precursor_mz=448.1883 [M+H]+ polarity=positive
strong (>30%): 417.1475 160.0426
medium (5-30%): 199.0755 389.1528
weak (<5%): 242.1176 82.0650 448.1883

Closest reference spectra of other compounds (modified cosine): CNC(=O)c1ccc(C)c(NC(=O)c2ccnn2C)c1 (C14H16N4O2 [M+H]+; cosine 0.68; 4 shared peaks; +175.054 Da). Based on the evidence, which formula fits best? C22H29N3O5S. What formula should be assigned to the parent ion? C22H30N3O5S+. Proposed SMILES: CCc1ccc(-c2ccc(C(=O)N(CC(=O)NC)CC3CCN(S(C)(=O)=O)C3)o2)cc1. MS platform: Orbitrap ID-X. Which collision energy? NCE 15%.
